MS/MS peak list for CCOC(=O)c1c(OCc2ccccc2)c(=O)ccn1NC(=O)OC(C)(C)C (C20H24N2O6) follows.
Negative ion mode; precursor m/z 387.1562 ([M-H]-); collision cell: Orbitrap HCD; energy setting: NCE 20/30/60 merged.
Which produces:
over 30%	296.1005
5 to 30%	387.1553 196.0480 167.0454 150.0063 95.0245 41.9980
up to 5%	287.1026 251.0374 222.0273 181.0371 164.9932 139.0142 136.0397 65.9979
